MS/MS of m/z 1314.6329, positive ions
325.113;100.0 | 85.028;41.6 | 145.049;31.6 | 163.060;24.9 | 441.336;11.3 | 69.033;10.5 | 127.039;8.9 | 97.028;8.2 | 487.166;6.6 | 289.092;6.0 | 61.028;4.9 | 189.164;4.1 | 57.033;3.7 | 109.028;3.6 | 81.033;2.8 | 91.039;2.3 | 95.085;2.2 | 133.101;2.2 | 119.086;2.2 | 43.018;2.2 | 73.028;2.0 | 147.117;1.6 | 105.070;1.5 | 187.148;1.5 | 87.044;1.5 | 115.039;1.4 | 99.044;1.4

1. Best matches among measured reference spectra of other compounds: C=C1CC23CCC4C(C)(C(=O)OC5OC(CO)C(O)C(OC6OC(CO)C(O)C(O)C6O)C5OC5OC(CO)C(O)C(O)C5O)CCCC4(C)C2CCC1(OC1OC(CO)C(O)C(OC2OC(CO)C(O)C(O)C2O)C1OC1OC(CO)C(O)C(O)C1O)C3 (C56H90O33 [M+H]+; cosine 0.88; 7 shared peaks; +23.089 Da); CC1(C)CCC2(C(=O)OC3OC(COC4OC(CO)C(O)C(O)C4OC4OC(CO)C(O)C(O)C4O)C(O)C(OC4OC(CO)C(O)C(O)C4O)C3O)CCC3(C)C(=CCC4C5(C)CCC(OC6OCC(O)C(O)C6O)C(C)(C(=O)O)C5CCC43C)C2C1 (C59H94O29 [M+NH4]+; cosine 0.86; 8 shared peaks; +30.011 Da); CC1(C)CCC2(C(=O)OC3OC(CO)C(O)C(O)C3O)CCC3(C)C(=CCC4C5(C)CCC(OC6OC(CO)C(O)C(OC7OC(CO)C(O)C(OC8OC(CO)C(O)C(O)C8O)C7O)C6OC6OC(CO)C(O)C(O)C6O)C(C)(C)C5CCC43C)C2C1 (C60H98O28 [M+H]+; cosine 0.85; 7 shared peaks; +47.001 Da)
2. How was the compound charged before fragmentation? [M+NH4]+
3. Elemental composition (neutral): C60H96O30
4. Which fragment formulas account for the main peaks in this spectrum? 325.113 C12H21O10+; 163.060 C6H11O5+; 145.049 C6H9O4+; 85.028 C4H5O2+; 69.033 C4H5O+
5. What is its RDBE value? 13
6. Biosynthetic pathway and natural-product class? Terpenoids > Triterpenoids
7. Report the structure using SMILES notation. CC1(C)CCC2(C(=O)OC3OC(COC4OC(CO)C(O)C(O)C4OC4OC(CO)C(O)C(O)C4O)C(O)C(OC4OC(CO)C(O)C(O)C4O)C3O)CCC3(C)C(=CCC4C5(C)CCC(O)C(C)(C(=O)OC6OC(CO)C(O)C(O)C6O)C5CCC43C)C2C1
8. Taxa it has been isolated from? Gypsophila vaccaria, Gypsophila arabica
9. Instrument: Orbitrap ID-X, MSn scans merged into one pseudo-MS2
10. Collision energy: stepped or merged NCE 15/20/40/60
